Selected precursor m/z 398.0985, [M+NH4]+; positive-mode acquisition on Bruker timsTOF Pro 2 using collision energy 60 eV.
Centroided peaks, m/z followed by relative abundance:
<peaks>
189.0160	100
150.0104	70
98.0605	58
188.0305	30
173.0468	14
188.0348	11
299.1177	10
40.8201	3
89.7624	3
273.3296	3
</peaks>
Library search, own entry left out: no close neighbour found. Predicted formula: C14H15F3N2O5S. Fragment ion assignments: 189.0160 C8H4F3O2+; 98.0605 C5H8NO+. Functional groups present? carboxylic acid, lactam, sulfonamide, benzene ring, trifluoromethyl. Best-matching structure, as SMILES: CC1(CNS(=O)(=O)c2ccc(C(=O)O)c(C(F)(F)F)c2)CCC(=O)N1. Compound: 4-{[(2-methyl-5-oxopyrrolidin-2-yl)methyl]sulfamoyl}-2-(trifluoromethyl)benzoic acid.
